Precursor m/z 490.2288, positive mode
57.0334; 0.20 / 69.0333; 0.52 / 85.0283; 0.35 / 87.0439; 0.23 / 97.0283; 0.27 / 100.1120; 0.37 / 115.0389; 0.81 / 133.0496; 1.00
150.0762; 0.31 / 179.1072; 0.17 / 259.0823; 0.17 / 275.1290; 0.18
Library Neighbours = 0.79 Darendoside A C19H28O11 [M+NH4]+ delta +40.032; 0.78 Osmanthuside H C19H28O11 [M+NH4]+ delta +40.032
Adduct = [M+NH4]+
Candidate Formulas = C22H32O11 (+1.1 ppm), C17H33ClF4N2O6 (-2.9 ppm), C17H34Cl2N6O5 (-3.8 ppm), C22H26F2N8S (-4.1 ppm); 127 CHNOPSFCl formulas within 5 ppm
Formula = C22H32O11
Fragments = 275.1290 C16H19O4+; 133.0496 C5H9O4+; 115.0389 C5H7O3+; 97.0283 C5H5O2+; 87.0439 C4H7O2+; 85.0283 C4H5O2+; 69.0333 C4H5O+; 57.0334 C3H5O+
Class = Carbohydrates and carbohydrate conjugates
Smiles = C1(O)C(Oc2ccc(O)c(CC=C(C)C)c2)OC(COC2OCC(O)(CO)C2O)C(O)C1O
Instrument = Orbitrap ID-X, MSn scans merged into one pseudo-MS2
Collision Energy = stepped or merged NCE 15/20/40/60
